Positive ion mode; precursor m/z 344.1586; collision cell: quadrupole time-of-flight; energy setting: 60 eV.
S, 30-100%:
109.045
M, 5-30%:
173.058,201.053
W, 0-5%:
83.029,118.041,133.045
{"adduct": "[M+H]+", "precursor_ion": "C16H21F3N3O2+", "formula": "C16H20F3N3O2", "smiles": "C1CCN(C(N)=O)CCN1C(=O)c1ccc(CCC(F)(F)F)cc1"}
